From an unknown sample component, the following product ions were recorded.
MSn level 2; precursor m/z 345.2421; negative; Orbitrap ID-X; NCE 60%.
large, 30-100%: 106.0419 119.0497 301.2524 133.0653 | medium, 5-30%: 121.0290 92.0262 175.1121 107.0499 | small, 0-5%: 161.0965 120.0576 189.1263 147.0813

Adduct [M-H]- -> M = 345.2421 + 1.0073 = 346.2494 Da
Considering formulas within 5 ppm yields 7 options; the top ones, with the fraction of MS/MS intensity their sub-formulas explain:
C15H31FN6O2 +0.4 ppm, 36%
C18H30N6O +3.7 ppm, 77%
C22H34O3 -4.1 ppm, 99%
Only C22H34O3 explains m/z 301.2524, assigning it to C21H33O-; C18H30N6O does not.
Highest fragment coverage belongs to C22H34O3, which deviates by -4.1 ppm and has RDBE 6.
Reading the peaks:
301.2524 C21H33O-, loss of carbon dioxide (CO2)
133.0653 C9H9O-, loss of C13H24O2
121.0290 C7H5O2-, loss of C15H28O
119.0497 C8H7O-, loss of C14H26O2
106.0419 C7H6O-, loss of C15H27O2
Substructure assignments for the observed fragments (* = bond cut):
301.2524 *c1c(O)cccc1CCCCCCCC=CCCCCCC
133.0653 *CCCc1cccc(O)c1*
119.0497 *CCc1cccc(O)c1*
106.0419 *Cc1cccc(O)c1*
Which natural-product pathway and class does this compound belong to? Polyketides; Aromatic polyketides
Solution: Ginkgolic acid (C22H34O3), SMILES CCCCCCC=CCCCCCCCc1cccc(O)c1C(=O)O.
